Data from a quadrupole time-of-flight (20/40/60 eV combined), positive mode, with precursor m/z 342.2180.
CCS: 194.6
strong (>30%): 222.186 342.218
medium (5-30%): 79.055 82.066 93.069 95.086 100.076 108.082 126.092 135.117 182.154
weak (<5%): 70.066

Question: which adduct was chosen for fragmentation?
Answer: [M+H]+
Question: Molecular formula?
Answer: C20H27N3O2
Question: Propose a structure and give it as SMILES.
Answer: N#Cc1ccc(OC2CCN(CC3CCC4(CCCCC4)O3)C2)nc1
Question: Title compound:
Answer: 6-{[1-({1-oxaspiro[4.5]decan-2-yl}methyl)pyrrolidin-3-yl]oxy}pyridine-3-carbonitrile
